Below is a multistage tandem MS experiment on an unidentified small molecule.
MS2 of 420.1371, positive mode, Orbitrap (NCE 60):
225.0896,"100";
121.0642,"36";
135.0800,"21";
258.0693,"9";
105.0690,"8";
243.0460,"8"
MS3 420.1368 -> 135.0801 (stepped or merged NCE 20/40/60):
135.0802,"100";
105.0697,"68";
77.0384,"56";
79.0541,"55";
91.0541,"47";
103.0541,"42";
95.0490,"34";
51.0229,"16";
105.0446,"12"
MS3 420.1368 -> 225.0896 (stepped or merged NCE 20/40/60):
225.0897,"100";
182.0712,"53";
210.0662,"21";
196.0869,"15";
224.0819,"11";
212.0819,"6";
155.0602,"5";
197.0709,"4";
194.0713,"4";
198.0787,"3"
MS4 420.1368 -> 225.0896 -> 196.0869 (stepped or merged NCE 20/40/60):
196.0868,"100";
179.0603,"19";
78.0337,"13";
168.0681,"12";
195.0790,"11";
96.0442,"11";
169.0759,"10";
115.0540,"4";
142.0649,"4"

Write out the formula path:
C23H22N3O3S+ -(C14H11N3O2S)-> C9H11O+
C23H22N3O3S+ -(C10H11O2S)-> C13H11N3O+ -(CHO)-> C12H10N3+
{"adduct": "[M+H]+", "formula": "C23H21N3O3S", "smiles": "COc1cccc(CCC(=O)Nc2ccc3c(c2)Sc2ncccc2C(=O)N3C)c1", "name": "3-(3-methoxyphenyl)-N-(6-methyl-5-oxo-5,6-dihydropyrido[2,3-b][1,5]benzothiazepin-9-yl)propanamide"}
